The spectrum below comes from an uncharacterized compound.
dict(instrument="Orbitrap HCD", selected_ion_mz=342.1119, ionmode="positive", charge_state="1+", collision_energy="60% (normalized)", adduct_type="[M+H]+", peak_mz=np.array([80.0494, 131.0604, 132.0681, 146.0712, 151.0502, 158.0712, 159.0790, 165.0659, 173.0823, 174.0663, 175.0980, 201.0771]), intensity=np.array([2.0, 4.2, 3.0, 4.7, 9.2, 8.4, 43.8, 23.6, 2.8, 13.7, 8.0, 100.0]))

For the [M+H]+ case the neutral comes to 342.1119 - 1.0073 = 341.1046 Da.
We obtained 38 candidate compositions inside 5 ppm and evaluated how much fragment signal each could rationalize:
C12H13F2N7O3 -0.5 ppm, 100%
C17H16ClN5O +0.8 ppm, 100%
C16H16N5O2P +1.4 ppm, 100%
C15H12FN7O2 +2.9 ppm, 100%
While C17H16ClN5O and C12H13F2N7O3 explain an equal share of the peaks, the assignment goes to C17H16ClN5O (+0.8 ppm, RDBE 12).
Proposed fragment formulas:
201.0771 C10H9N4O+, loss of C7H8ClN
175.0980 C9H11N4+, loss of C8H6ClNO
159.0790 C9H9N3+, loss of C8H8ClN2O
158.0712 C9H8N3+, loss of C8H9ClN2O
146.0712 C8H8N3+, loss of C9H9ClN2O
132.0681 C8H8N2+, loss of C9H9ClN3O
131.0604 C8H7N2+, loss of C9H10ClN3O
Assign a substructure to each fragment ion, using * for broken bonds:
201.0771 *C(=O)NCc1ccnc(-n2ccnc2)c1
175.0980 *NCc1ccnc(-n2ccnc2)c1
159.0790 *Cc1ccnc(-n2ccnc2)c1
158.0712 *Cc1ccnc(-n2ccnc2)c1
Our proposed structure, O=C(NCc1cccc(Cl)c1)NCc1ccnc(-n2ccnc2)c1, matches the formula C17H16ClN5O.
